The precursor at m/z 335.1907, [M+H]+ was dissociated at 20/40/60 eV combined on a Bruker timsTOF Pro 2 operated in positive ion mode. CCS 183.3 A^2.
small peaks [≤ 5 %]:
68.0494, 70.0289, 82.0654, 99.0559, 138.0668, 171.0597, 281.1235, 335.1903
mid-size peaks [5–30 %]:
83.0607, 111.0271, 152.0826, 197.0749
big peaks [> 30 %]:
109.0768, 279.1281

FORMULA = C17H26N4OS
SMILES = Cc1ccc(CNC(=O)NC(C)c2cn(C(C)(C)C)nc2C)s1
